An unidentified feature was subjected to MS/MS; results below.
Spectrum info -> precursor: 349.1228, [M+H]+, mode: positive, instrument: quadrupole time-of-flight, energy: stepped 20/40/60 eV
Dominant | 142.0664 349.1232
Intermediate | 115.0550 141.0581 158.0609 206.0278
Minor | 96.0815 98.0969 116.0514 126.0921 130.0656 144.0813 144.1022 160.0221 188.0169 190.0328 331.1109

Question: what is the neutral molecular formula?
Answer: C17H20N2O4S
Question: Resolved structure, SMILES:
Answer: Cc1ccc2cccnc2c1S(=O)(=O)N1CCC(C(=O)O)C(C)C1
